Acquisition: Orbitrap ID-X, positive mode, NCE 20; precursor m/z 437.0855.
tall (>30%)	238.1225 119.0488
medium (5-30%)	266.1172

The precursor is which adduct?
[M+H]+
Formula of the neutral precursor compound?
C23H21BrN2O2
Proposed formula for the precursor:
C23H22BrN2O2+
Structure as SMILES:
Cc1ccc(C(=O)NC(Cc2ccccc2)C(=O)Nc2ccc(Br)cc2)cc1
